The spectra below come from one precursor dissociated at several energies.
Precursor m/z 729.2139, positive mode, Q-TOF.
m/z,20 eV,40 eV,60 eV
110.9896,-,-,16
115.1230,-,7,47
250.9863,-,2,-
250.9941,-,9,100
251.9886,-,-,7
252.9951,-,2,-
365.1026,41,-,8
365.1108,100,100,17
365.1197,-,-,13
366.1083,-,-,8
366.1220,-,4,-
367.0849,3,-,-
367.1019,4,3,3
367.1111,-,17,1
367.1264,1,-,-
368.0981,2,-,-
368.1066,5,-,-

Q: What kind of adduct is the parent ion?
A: [2M+H]+
Q: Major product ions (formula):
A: 250.9941 C10H7N2O2S2+; 115.1230 C6H15N2+; 110.9896 C5H3OS+
Q: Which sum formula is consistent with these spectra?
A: C16H20N4O2S2
Q: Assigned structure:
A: CCN1CCN(C(=O)Cc2csc(NC(=O)c3cccs3)n2)CC1
